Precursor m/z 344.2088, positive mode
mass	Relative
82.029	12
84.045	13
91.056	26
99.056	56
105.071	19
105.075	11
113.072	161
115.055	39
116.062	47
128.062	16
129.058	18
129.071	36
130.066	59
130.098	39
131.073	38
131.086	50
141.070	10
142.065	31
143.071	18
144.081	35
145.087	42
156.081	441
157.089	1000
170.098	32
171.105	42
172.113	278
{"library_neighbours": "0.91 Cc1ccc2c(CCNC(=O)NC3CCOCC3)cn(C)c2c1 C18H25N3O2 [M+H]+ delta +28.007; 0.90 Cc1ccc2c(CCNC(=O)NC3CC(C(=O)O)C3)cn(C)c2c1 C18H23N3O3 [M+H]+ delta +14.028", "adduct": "[M+H]+", "formula": "C18H25N5O2", "fragments": "172.113 C12H14N+; 171.105 C12H13N+; 157.089 C11H11N+; 156.081 C11H10N+; 130.098 C5H12N3O+; 130.066 C9H8N+; 113.072 C5H9N2O+; 99.056 C4H7N2O+", "diagnostic_ions": "130.066 = indolylmethyl (quinolinium)", "rdbe": "9", "smiles": "CNC(=O)NC1CN(C(=O)NCCc2cn(C)c3cc(C)ccc23)C1", "name": "N-[2-(1,6-dimethyl-1H-indol-3-yl)ethyl]-3-[(methylcarbamoyl)amino]azetidine-1-carboxamide", "instrument": "Bruker timsTOF Pro 2", "collision_energy": "60 eV", "ccs": "180.8"}
